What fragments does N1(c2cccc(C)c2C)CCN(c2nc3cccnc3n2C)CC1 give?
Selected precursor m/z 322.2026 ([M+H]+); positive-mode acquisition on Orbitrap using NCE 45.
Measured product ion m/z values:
<pre>
175.0978 <100>
322.2027 <21>
174.1277 <20>
201.1134 <17>
132.0806 <15>
172.1120 <15>
199.1230 <12>
133.0884 <11>
148.1119 <11>
116.0491 <11>
134.0711 <4>
149.0820 <4>
146.0962 <3>
320.1866 <3>
173.0823 <2>
</pre>
